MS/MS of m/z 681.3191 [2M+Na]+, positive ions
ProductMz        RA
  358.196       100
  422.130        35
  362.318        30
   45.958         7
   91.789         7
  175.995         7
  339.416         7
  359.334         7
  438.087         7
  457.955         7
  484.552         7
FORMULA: C16H27NO4S
PRECURSOR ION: C32H54N2NaO8S2+
RDBE: 4
SMILES: CS(=O)(=O)C1(C(=O)NCC2CCC3(CCCCC3)O2)CCC1
INSTRUMENT: Bruker timsTOF Pro 2
COLLISION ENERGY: 20 eV
CCS: 250.3
